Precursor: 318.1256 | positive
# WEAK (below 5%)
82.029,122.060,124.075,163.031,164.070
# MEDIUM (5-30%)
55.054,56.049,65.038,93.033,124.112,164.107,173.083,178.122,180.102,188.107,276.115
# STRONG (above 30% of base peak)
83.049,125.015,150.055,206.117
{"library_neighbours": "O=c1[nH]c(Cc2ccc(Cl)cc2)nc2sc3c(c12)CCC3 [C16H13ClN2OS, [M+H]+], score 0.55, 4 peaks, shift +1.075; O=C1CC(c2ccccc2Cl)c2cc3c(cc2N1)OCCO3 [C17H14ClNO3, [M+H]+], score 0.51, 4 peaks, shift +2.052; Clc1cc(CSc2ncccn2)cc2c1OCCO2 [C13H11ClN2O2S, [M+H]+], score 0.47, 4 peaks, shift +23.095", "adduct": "[M+H]+", "formula": "C18H20ClNO2", "fragments": "206.117 C12H16NO2+, 180.102 C10H14NO2+, 178.122 C11H16NO+, 150.055 C8H8NO2+, 125.015 C7H6Cl+, 93.033 C6H5O+, 83.049 C5H7O+, 65.038 C5H5+", "diagnostic_ions": "125.015 = chlorobenzyl", "groups": "lactam, ketone, benzene ring, aryl chloride", "smiles": "CN1C(=O)CC(c2ccc(Cl)cc2)C2=C1CC(C)(C)CC2=O", "instrument": "Orbitrap ID-X", "collision_energy": "60% (normalized)"}
